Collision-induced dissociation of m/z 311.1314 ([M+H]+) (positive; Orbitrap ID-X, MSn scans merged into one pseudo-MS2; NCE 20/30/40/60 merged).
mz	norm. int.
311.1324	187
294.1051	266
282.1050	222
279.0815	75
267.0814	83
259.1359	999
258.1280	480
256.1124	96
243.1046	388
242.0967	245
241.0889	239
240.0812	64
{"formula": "C19H19ClN2", "precursor_ion": "C19H20ClN2+", "neutral_losses": "H3N (ammonia) to 294.1051", "class": "Organoheterocyclic compounds > Benzocycloheptapyridines", "smiles": "Clc1ccc2c(c1)CCc1cccnc1C2=C1CCNCC1", "name": "Desloratadine"}
